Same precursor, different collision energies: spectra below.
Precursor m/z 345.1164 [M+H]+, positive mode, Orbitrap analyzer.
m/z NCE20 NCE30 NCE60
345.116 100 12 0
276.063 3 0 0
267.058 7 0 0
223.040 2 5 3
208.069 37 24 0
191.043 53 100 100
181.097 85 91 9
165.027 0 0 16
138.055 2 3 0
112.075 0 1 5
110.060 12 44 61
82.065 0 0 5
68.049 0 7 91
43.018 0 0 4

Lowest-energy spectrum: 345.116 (C14H16F3N4O3+) on top. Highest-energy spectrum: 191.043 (C7H6F3N2O+) on top.
Fragments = 208.069 C7H9F3N3O+, 191.043 C7H6F3N2O+, 181.097 C9H13N2O2+, 165.027 C5H4F3N2O+, 110.060 C6H8NO+, 68.049 C4H6N+
Formula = C14H15F3N4O3
Smiles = Cc1noc(C)c1CC(=O)NCCn1nc(C(F)(F)F)ccc1=O
